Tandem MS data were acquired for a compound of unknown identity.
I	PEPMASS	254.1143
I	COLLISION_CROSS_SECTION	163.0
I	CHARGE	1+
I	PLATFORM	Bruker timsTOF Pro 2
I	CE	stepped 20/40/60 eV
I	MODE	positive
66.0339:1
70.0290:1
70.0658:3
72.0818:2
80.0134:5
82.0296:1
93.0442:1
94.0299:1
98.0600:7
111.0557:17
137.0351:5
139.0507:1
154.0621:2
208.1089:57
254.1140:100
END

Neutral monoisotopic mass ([M+H]+): 254.1143 - 1.0073 = 253.1070 Da
15 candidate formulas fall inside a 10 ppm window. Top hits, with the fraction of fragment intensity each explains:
C11H15N3O4 +3.0 ppm, 88%
C9H17F2N3OS +3.9 ppm, 21%
C6H16ClN7O2 +6.4 ppm, 7%
C9H12FN7O -6.8 ppm, 26%
C11H16ClN5 -9.5 ppm, 5%
Since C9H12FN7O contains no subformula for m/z 154.0621, and C11H15N3O4 yields C6H8N3O2+, the latter is preferred.
The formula C11H15N3O4 best accounts for the observed fragments, at +3.0 ppm and RDBE 6.
Interpretation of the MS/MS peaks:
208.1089 C10H14N3O2+, loss of formic acid (or H2O + CO) (CH2O2)
137.0351 C6H5N2O2+, loss of C5H11NO2
111.0557 C5H7N2O+, loss of C6H9NO3
98.0600 C5H8NO+, loss of C6H8N2O3
80.0134 C4H2NO+, loss of C7H14N2O3
The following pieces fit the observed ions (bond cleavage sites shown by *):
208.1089 *C(NC(=O)c1ccc(=O)n(C)n1)C(C)C
137.0351 *C(=O)c1ccc(=O)n(C)n1
111.0557 *c1ccc(=O)n(C)n1
In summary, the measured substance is O=c1ccc(C(=O)NC(C(=O)O)C(C)C)nn1C, of composition C11H15N3O4.
